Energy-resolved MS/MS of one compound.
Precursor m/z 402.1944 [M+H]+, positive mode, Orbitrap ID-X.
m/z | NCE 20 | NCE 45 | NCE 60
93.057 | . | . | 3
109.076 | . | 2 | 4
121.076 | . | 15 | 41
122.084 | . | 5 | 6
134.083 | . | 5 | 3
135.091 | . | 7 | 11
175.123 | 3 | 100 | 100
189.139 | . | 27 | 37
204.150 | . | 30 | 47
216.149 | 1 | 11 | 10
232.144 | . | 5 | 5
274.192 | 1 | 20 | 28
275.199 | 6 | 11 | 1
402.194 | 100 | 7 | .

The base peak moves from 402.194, C22H29ClN3O2+, at the lowest energy to 175.123, C11H15N2+, at the highest.
fragments	274.192 C16H24N3O+; 216.149 C13H18N3+; 204.150 C12H18N3+; 189.139 C12H17N2+; 175.123 C11H15N2+; 135.091 C8H11N2+; 121.076 C7H9N2+
formula	C22H28ClN3O2
smiles	Cc1cc(N2CCC(CNC(=O)C(C)(C)Oc3ccc(Cl)cc3)CC2)ccn1
